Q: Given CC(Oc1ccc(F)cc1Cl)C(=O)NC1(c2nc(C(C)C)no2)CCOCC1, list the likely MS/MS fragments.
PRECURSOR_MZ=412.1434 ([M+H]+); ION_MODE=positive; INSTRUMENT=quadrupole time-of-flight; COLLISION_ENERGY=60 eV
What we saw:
intense: 78.034	82.066	95.061	100.076	109.046	123.057	138.048	173.017
CCS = 193.5
